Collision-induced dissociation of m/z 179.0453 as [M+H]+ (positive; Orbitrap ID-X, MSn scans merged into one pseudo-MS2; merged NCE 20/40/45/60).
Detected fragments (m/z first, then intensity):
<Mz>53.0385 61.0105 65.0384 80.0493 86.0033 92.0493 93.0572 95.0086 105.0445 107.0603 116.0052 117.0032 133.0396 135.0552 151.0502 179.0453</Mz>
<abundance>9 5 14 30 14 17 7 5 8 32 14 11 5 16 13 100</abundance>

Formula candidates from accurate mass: C8H6N2O3 (+1.0 ppm), C6H8F2N2S (+2.2 ppm)
Molecular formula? C8H6N2O3
NEUTRAL_LOSSES: CO (carbon monoxide) to 151.0502; CO2 (carbon dioxide) to 135.0552
Substructures: carboxylic acid, benzene ring, imidazole
Q: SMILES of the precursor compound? c1c(C(=O)O)ccc2[nH]c(=O)[nH]c12
